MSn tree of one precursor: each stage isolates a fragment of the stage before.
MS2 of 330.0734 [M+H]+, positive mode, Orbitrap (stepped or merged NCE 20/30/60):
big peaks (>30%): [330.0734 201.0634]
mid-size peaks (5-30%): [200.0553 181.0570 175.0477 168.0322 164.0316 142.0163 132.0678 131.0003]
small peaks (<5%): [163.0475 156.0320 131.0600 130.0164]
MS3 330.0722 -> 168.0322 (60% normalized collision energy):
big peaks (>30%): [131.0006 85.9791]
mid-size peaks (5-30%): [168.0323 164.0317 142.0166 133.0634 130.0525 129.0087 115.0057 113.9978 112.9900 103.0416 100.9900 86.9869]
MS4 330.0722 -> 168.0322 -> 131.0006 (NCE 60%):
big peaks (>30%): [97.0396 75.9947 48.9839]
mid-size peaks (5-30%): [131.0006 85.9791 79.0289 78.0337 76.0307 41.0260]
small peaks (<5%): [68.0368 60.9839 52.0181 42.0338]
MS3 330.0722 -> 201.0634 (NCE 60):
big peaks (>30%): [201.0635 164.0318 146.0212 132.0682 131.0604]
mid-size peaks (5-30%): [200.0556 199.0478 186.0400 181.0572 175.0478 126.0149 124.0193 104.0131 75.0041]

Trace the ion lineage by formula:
C13H12ClF3N5+ -(C6H5F3N2)-> C7H7ClN3+
C13H12ClF3N5+ -(C4H4ClN3)-> C9H8F3N2+
- Identify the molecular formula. C13H11ClF3N5
- Best-matching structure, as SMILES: FC(F)(F)c1ccnc(N2CC(Nc3ncc(Cl)cn3)C2)c1
